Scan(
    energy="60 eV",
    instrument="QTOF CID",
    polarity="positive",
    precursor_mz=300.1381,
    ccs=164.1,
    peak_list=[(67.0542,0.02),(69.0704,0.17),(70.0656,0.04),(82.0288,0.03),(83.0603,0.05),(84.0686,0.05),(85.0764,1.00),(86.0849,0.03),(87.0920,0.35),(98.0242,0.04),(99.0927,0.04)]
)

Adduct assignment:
[M+H]+
Anyone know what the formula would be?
C13H21N3O3S
What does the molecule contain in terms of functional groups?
tertiary amine; sulfonamide; piperazine; prenyl
Structure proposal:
CC(C)=CCN1CCN(S(=O)(=O)Cc2ccon2)CC1
